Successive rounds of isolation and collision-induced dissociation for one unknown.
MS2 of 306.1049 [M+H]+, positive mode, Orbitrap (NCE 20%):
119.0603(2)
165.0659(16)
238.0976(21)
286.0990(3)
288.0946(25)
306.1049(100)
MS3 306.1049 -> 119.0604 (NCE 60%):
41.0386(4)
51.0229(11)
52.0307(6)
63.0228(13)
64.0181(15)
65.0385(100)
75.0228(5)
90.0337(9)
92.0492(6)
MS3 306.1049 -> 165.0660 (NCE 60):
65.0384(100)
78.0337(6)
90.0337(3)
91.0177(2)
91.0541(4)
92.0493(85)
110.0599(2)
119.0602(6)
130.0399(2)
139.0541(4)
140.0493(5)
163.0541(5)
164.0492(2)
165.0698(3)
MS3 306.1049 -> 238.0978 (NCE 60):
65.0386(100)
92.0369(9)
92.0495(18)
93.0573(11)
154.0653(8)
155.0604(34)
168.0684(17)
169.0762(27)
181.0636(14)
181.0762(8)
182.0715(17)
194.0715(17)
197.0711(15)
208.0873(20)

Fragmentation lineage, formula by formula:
C15H14F2N3O2+ -(C8H7F2NO2)-> C7H7N2+
C15H14F2N3O2+ -(CH2F2O)-> C14H12N3O+
Question: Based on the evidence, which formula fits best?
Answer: C15H13F2N3O2
Question: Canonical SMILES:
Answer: O=C(Nc1ccc(OC(F)F)cc1)c1cc2c(nn1)CCC2
